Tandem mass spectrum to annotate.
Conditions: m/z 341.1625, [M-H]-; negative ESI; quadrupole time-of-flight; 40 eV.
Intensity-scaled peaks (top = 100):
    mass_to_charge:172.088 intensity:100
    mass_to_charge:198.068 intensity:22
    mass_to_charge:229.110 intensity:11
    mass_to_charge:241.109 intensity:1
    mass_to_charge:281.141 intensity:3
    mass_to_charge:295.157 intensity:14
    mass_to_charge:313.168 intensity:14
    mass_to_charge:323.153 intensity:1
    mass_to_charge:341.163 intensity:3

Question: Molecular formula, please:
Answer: C18H22N4O3
Question: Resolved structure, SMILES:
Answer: Cc1ccccc1-c1cc(NC(=O)CN2CCCCC(O)C2=O)[nH]n1
